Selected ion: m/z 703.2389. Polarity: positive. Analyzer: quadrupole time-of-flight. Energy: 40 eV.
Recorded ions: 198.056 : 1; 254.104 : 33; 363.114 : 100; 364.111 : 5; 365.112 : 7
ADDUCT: [2M+Na]+
NEUTRAL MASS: 340.1245
FORMULA: C19H20N2O2S
RDBE: 11
GROUPS: amide, thioether, benzene ring
SMILES: O=C(CNC(=O)C(Sc1ccccc1)c1ccccc1)NC1CC1
